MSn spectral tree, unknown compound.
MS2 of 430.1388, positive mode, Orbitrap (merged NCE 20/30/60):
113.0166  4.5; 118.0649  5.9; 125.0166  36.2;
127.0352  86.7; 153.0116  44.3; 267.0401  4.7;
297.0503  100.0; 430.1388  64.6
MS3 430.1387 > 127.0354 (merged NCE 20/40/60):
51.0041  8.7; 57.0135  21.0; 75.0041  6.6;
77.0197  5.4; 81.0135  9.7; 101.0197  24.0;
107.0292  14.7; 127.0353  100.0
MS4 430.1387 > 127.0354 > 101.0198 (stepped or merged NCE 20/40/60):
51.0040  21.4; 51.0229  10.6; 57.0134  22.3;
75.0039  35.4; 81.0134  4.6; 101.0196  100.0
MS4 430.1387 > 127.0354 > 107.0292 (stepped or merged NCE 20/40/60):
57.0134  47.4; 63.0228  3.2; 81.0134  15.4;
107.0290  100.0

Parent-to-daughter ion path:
C22H22F2N3O2S+ -(C15H17N3O2S)-> C7H5F2+ -(C2H2)-> C5H3F2+
C22H22F2N3O2S+ -(C15H17N3O2S)-> C7H5F2+ -(FH)-> C7H4F+
{"adduct": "[M+H]+", "formula": "C22H21F2N3O2S", "smiles": "O=C(CSc1ncc(CO)n1Cc1c(F)cccc1F)N1CCCc2ccccc21"}
